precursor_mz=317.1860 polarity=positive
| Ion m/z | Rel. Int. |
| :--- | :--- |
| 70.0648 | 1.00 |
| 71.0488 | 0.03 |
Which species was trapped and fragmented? [M+H]+
Candidate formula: C18H24N2O3
Q: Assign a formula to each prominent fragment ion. 70.0648 C4H8N+
Any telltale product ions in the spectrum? 70.0648 = pyrrolinium (proline/pyrrolidine immonium)
Number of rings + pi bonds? 8
Candidate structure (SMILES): CCCC(=O)N1CCCC1C(=O)NC1COc2ccccc2C1
Instrument: Orbitrap ID-X
Energy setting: 60% (normalized)
